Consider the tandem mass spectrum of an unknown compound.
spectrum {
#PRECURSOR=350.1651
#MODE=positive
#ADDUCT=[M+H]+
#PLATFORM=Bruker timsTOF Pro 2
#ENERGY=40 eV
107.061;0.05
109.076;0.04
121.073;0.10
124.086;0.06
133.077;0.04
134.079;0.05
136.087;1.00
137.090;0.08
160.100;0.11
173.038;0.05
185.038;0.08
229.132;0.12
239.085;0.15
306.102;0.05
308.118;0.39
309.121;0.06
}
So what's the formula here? C16H23N5O2S
Structural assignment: CC(C)n1cnnc1C1CCCN(c2ccc(S(C)(=O)=O)cn2)C1
